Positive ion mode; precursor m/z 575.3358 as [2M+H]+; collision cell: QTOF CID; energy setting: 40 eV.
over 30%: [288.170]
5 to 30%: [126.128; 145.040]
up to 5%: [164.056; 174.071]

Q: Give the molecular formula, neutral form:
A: C16H21N3O2
Q: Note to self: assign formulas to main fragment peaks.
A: 288.170 C16H22N3O2+, 145.040 C8H5N2O+, 126.128 C8H16N+
Q: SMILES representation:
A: CCC1(CO)CCN(C(=O)c2ccc3cc[nH]c3n2)CC1
Q: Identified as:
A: (4-ethyl-1-{1H-pyrrolo[2,3-b]pyridine-6-carbonyl}piperidin-4-yl)methanol
